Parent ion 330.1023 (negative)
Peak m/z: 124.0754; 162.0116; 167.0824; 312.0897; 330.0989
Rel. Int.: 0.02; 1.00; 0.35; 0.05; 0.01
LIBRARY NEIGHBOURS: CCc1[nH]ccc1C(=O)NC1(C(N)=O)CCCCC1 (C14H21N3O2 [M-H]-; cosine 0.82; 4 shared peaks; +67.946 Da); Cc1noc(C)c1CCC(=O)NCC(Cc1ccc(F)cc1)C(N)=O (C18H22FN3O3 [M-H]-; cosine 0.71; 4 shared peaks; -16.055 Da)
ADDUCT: [M-H]-
FORMULA: C17H18ClN3O2
FRAGMENTS: 312.0897 C17H15ClN3O-, 167.0824 C8H11N2O2-, 162.0116 C9H5ClN-
SMILES: NC(=O)C1(NC(=O)c2ccc(Cl)c3ncccc23)CCCCC1
NAME: N-(1-carbamoylcyclohexyl)-8-chloroquinoline-5-carboxamide
INSTRUMENT: Bruker timsTOF Pro 2
COLLISION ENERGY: 40 eV
CCS: 177.9
